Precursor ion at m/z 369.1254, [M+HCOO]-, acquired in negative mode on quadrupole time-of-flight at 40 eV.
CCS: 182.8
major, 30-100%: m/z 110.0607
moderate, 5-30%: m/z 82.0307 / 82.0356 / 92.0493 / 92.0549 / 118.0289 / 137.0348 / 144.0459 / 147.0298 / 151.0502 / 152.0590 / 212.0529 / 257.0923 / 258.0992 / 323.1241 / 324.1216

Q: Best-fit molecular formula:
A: C16H18F2N2O3
Q: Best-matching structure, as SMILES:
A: CCc1noc(C)c1C(=O)NCc1cccc(OCC(F)F)c1
Q: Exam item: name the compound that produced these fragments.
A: N-{[3-(2,2-difluoroethoxy)phenyl]methyl}-3-ethyl-5-methyl-1,2-oxazole-4-carboxamide
